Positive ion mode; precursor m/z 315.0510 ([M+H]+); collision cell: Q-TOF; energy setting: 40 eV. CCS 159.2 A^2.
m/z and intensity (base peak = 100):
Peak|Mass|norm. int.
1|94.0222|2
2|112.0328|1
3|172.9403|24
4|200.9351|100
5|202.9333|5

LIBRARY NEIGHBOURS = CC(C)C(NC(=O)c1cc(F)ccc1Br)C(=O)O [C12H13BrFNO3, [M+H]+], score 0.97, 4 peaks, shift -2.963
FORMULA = C13H16BrFN2O
FRAGMENTS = 200.9351 C7H3BrFO+; 172.9403 C6H3BrF+
RDBE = 6
SMILES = O=C(c1cc(F)ccc1Br)N1CCC(CN)CC1
